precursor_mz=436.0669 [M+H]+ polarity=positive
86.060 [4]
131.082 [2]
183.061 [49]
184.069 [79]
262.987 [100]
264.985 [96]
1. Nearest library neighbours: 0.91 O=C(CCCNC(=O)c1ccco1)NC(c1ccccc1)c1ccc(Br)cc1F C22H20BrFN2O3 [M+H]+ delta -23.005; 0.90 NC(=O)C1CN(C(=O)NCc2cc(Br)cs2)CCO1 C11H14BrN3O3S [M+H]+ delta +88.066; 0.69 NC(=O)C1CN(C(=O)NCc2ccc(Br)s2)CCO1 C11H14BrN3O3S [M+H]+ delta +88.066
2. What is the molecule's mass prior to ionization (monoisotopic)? 435.0594
3. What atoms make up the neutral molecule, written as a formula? C19H19BrFN3O3
4. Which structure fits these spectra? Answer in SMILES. NC(=O)C1CN(C(=O)NC(c2ccccc2)c2ccc(Br)cc2F)CCO1
5. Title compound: N4-[(4-bromo-2-fluorophenyl)(phenyl)methyl]morpholine-2,4-dicarboxamide
6. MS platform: Bruker timsTOF Pro 2
7. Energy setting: stepped 20/40/60 eV
8. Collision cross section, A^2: 192.8
